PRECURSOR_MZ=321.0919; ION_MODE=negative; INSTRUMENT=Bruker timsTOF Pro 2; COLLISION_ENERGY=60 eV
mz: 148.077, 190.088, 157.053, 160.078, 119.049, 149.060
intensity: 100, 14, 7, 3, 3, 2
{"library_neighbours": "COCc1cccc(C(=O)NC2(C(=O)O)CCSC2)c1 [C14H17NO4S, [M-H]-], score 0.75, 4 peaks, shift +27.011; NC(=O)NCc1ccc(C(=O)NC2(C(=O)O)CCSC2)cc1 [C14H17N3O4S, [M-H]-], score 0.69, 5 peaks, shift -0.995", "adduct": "[M-H]-", "neutral_mass": "322.0987", "formula": "C15H18N2O4S", "smiles": "c1(C(=O)NC2(C(=O)O)CCSC2)ccc(CNC(C)=O)cc1"}
